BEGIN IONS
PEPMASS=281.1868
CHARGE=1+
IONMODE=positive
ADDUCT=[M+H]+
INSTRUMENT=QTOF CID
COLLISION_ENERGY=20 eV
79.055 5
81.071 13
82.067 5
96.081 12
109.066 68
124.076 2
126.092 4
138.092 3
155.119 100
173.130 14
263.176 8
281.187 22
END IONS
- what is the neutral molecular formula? C15H24N2O3
- Detected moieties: amide; alcohol; piperidine
- Enter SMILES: CNC(=O)CC1(O)CCCN(C(=O)C(C)=C2CCC2)C1
